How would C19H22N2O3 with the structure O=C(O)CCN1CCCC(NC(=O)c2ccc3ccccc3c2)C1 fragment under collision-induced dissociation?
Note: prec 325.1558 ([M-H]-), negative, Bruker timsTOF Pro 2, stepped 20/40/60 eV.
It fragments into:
127.0547  22
253.1339  99
281.1658  6
325.1553  100
CCS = 200.9
